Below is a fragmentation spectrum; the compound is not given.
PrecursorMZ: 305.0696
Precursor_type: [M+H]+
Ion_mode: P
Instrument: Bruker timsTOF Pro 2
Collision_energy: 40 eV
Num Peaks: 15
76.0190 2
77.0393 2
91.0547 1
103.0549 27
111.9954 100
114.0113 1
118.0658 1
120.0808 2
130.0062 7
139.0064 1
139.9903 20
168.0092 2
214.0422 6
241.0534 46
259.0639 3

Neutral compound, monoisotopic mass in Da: 304.0615. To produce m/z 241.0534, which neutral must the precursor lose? CH4O3. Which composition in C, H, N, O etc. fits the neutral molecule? C15H13ClN2O3. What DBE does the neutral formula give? 10. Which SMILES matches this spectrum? O=C(NC(Cc1ccccc1)C(=O)O)c1cc(Cl)ccn1.
